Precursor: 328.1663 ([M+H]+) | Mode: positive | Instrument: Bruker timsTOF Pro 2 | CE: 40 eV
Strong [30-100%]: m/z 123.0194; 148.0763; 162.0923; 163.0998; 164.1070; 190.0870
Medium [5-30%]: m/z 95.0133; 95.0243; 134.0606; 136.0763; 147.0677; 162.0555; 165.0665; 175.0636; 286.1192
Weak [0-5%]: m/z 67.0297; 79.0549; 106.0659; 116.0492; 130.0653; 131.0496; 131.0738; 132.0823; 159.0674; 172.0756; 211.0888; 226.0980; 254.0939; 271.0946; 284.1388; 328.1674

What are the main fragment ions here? 164.1070 C10H14NO+, 163.0998 C10H13NO+, 148.0763 C9H10NO+. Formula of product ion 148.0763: C9H10NO+. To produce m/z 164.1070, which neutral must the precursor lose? C8H8N2O2. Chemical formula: C18H21N3O3. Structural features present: amide, methoxy, benzene ring. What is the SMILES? CCCn1nc(C(=O)N2CCCc3cccc(OC)c32)ccc1=O.
